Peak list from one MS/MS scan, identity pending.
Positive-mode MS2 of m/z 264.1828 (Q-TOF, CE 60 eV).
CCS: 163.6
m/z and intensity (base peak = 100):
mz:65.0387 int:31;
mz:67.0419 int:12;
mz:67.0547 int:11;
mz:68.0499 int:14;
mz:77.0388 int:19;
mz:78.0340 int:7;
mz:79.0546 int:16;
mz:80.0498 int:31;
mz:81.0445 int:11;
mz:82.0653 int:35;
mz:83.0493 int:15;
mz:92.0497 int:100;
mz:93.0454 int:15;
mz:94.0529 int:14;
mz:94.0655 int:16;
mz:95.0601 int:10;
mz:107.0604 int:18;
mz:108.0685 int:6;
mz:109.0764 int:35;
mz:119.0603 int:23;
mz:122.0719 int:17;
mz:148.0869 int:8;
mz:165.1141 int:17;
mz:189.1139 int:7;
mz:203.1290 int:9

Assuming [M+H]+, subtracting the adduct gives 264.1828 - 1.0073 = 263.1755 Da for the neutral.
7 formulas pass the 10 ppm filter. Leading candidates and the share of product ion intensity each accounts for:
C10H22FN5O2 -0.9 ppm, 23%
C11H26N3O2P -2.8 ppm, 25%
C13H21N5O +3.5 ppm, 100%
Fragment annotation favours C13H21N5O, with a +3.5 ppm error and RDBE of 6.
Which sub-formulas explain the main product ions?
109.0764 C6H9N2+, loss of C7H13N3O
92.0497 C6H6N+, loss of C7H16N4O
82.0653 C5H8N+, loss of C8H14N4O
80.0498 C5H6N+, loss of C8H16N4O
65.0387 C5H5+, loss of C8H17N5O
Substructures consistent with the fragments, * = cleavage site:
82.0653 *C1CN(*)CC1C
80.0498 *C1CN(*)CC1C
Pretty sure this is (3S,4S)-1-(5,6-diethyl-1,2,4-triazin-3-yl)-4-methylpyrrolidine-3-carboxamide, C13H21N5O, SMILES CCc1nnc(N2CC(C)C(C(N)=O)C2)nc1CC.
